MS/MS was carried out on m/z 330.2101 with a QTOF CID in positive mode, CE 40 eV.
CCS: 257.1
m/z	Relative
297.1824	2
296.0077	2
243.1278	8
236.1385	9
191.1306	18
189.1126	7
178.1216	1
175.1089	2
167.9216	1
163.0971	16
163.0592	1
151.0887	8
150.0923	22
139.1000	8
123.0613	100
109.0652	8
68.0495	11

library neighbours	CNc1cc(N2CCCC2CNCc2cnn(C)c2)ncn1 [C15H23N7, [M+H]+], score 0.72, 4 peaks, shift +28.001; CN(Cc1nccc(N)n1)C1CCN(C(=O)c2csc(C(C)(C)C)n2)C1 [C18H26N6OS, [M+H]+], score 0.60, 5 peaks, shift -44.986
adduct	[M+H]+
formula	C18H24FN5
smiles	CNc1cc(N2CCCC2CNCc2ccc(F)cc2C)ncn1
